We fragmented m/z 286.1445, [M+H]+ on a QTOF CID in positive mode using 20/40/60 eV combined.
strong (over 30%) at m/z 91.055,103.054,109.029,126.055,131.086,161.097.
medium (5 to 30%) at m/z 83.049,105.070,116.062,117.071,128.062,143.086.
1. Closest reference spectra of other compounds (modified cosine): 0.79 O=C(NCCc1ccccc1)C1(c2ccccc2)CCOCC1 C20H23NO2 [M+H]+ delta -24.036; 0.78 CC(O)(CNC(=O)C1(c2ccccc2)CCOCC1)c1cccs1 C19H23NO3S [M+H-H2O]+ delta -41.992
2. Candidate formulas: C10H25ClN3O2P (-0.2 ppm), C11H25Cl2N3O (-0.9 ppm), C17H19NO3 (+2.6 ppm), C12H19F4NO2 (+7.1 ppm), C10H24FN3OS2 (+9.6 ppm); 23 CHNOPSFCl formulas within 10 ppm
3. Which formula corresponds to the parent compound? C17H19NO3
4. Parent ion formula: C17H20NO3+
5. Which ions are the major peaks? 161.097 C11H13O+, 143.086 C11H11+, 131.086 C10H11+, 126.055 C6H8NO2+, 109.029 C6H5O2+, 105.070 C8H9+, 103.054 C8H7+, 91.055 C7H7+
6. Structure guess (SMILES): Cc1occc1C(=O)NC1(c2ccccc2)CCOCC1
